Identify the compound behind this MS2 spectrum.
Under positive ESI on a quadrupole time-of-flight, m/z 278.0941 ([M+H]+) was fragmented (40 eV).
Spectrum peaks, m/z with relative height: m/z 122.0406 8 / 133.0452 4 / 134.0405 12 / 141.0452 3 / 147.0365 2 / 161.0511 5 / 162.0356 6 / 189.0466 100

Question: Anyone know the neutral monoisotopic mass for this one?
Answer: 277.0863
Question: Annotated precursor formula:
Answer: C13H13FN3O3+
Question: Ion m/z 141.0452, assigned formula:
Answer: C9H5N2+
Question: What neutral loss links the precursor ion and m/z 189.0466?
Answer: C3H7NO2
Question: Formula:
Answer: C13H12FN3O3
Question: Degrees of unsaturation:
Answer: 9
Question: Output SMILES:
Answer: O=C(O)CCNC(=O)c1cnn(-c2ccccc2F)c1
